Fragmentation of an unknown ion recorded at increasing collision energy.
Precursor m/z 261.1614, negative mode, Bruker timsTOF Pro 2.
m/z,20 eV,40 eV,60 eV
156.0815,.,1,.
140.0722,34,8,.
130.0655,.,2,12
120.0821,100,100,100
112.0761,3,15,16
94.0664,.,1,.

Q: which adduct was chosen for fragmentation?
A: [M-H]-
Q: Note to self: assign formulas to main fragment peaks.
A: 140.0722 C7H10NO2-; 130.0655 C9H8N-; 120.0821 C8H10N-; 112.0761 C6H10NO-
Q: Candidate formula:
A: C15H22N2O2
Q: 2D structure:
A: CCCNC(=O)CCC(=O)Nc1c(C)cccc1C
